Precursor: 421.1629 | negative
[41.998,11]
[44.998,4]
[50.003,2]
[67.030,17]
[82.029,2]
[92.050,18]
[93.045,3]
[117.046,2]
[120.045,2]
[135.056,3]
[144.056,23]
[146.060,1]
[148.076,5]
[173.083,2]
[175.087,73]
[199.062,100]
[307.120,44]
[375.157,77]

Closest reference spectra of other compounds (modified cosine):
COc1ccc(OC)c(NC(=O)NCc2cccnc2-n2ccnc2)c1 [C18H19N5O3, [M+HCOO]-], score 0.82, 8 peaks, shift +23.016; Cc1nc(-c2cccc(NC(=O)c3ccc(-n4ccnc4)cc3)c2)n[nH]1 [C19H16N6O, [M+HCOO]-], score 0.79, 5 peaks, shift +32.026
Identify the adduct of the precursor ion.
[M+HCOO]-
Monoisotopic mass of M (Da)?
376.1648
Formula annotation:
C20H20N6O2
Fragment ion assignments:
375.157 C20H19N6O2-, 307.120 C17H15N4O2-, 199.062 C10H7N4O-, 175.087 C10H11N2O-, 144.056 C8H6N3-, 92.050 C6H6N-, 67.030 C3H3N2-, 41.998 CNO-
Indicative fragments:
41.998 = cyanate
Proposed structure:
O=C(NCc1cccnc1-n1ccnc1)Nc1cccc(C(=O)NC2CC2)c1
Instrument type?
Orbitrap ID-X
CE:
stepped or merged NCE 15/20/60
